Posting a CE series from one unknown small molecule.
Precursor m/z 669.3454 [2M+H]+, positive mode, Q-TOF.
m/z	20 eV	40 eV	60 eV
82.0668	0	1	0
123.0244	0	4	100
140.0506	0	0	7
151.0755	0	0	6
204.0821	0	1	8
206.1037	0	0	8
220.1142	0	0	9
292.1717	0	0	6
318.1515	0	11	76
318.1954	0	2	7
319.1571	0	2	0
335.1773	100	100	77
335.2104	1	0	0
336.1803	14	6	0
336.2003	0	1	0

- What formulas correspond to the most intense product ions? 123.0244 C7H4FO+
- Predicted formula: C18H23FN2O3
- Tentative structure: NC(=O)C1CCOC1CC1CCN(C(=O)c2ccccc2F)CC1
